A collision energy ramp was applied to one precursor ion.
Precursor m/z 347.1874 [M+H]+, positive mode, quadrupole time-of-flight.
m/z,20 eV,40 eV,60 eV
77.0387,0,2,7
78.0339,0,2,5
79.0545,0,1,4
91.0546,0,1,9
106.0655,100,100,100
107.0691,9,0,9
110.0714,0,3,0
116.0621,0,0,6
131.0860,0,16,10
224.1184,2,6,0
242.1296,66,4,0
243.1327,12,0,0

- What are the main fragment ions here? 242.1296 C14H16N3O+, 131.0860 C10H11+, 106.0655 C7H8N+
- Which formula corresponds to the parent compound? C21H22N4O
- Which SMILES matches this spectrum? Cc1cccc(C2(C(=O)Nc3ccn(CCc4ccncc4)n3)CC2)c1
- Name: 1-(3-methylphenyl)-N-{1-[2-(pyridin-4-yl)ethyl]-1H-pyrazol-3-yl}cyclopropane-1-carboxamide
